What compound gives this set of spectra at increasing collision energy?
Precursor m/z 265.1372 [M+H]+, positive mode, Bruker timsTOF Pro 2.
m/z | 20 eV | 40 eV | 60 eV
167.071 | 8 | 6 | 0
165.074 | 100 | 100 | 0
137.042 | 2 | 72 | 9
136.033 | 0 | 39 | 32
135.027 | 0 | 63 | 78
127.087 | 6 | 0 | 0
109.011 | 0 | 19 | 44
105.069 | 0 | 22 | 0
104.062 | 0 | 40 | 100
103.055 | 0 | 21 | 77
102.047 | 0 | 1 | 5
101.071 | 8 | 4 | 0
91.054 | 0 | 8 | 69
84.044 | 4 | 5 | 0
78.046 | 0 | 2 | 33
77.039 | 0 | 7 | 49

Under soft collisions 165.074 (C10H13S+) leads; under hard collisions 104.062 (C8H8+) leads.
Main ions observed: 165.074 C10H13S+, 137.042 C8H9S+, 136.033 C8H8S+, 135.027 C8H7S+, 109.011 C6H5S+, 105.069 C8H9+, 104.062 C8H8+, 103.055 C8H7+
Determine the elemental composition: C14H20N2OS
Candidate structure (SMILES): CCSc1ccc(C(C)NC(=O)N2CCC2)cc1
